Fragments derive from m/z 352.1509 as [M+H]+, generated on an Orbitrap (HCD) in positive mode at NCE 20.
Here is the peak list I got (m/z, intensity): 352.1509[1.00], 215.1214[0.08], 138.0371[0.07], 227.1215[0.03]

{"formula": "C17H25N3OS2", "precursor_ion": "C17H26N3OS2+", "fragments": "227.1215 C11H19N2OS+, 215.1214 C10H19N2OS+, 138.0371 C7H8NS+", "smiles": "O=C(C1CCCN(Cc2nc3c(s2)CCC3)C1)N1CCSCC1"}
